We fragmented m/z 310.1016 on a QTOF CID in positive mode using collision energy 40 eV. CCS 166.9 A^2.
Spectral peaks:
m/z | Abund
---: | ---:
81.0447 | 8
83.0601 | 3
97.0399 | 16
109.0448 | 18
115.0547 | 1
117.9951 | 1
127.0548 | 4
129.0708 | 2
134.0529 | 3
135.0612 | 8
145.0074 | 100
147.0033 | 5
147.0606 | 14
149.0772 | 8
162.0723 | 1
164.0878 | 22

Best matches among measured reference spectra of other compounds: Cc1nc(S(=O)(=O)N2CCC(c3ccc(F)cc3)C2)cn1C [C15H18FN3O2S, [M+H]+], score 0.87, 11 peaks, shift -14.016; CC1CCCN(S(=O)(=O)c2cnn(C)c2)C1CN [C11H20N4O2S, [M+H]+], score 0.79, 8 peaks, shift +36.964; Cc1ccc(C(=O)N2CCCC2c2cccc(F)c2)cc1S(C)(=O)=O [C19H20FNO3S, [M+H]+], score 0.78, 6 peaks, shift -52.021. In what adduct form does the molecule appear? [M+H]+. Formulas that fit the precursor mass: C14H16FN3O2S (-1.3 ppm), C17H15N3OS (+2.4 ppm), C8H16ClN7O4 (-2.9 ppm), C9H19F4N3S2 (-4.3 ppm), C18H16NO2P (+8.0 ppm); 47 CHNOPSFCl formulas within 10 ppm. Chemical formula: C14H16FN3O2S. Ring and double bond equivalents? 8. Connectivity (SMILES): Cn1cc(S(=O)(=O)N2CCC(c3cccc(F)c3)C2)cn1.
